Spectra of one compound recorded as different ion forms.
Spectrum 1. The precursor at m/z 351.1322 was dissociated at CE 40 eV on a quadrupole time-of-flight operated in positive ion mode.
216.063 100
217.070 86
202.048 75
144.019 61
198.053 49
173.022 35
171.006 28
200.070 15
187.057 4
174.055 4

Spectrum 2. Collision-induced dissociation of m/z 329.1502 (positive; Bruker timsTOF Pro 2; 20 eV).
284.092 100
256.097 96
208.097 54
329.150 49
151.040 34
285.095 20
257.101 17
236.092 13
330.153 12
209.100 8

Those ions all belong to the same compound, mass 328.1430 from 351.1322 as [M+Na]+; 328.1429 from 329.1502 as [M+H]+.
- Proposed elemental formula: C18H20N2O4
- Can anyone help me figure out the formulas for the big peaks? from the [M+H]+ precursor, 284.092 C16H14NO4+, 256.097 C15H14NO3+, 236.092 C12H14NO4+, 208.097 C11H14NO3+, 151.040 C8H7O3+
- Elucidated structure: c1(OCC(=O)Nc2ccccc2)c(OC)cccc1C(=O)N(C)C
